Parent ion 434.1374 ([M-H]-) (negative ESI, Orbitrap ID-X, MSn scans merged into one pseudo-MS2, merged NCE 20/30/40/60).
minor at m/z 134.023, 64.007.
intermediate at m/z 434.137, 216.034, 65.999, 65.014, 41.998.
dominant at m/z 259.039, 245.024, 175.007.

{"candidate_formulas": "C13H22FN9O5S (-0.4 ppm), C16H18F5N7O2 (+1.1 ppm), C24H25N3OS2 (+1.8 ppm), C23H22ClN5O2 (-3.5 ppm), C12H25F3N7O3PS (+4.0 ppm); 96 CHNOPSFCl formulas within 5 ppm", "formula": "C23H22ClN5O2", "precursor_ion": "C23H21ClN5O2-", "groups": "amide, benzene ring, pyrazole, pyrimidine, aryl chloride", "smiles": "CCCCc1ccc(NC(=O)Cn2cnc3c(cnn3-c3cccc(Cl)c3)c2=O)cc1"}
